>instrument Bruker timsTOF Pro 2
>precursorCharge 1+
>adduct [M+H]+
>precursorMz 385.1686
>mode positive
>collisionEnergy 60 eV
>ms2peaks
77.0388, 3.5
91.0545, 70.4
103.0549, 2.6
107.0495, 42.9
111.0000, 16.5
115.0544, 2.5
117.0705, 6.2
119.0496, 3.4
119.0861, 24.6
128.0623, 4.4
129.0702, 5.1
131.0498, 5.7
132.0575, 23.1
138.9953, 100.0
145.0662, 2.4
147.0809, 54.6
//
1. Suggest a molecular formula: C22H25ClN2O2
2. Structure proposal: O=C(c1ccccc1Cl)N1CCC(NC2CCCOc3ccccc32)CC1
3. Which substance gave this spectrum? 1-(2-chlorobenzoyl)-N-(2,3,4,5-tetrahydro-1-benzoxepin-5-yl)piperidin-4-amine
